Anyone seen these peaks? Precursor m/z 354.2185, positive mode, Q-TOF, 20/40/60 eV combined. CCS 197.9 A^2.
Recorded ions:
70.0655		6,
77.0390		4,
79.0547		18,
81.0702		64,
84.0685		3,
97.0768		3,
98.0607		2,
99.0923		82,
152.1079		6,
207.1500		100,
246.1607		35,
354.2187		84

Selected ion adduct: [M+H]+. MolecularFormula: C21H27N3O2. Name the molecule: 2-[4-(cyclohex-3-ene-1-carbonyl)piperazin-1-yl]-1-(2,3-dihydro-1H-indol-1-yl)ethan-1-one. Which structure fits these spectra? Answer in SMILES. O=C(C1CC=CCC1)N1CCN(CC(=O)N2CCc3ccccc32)CC1.
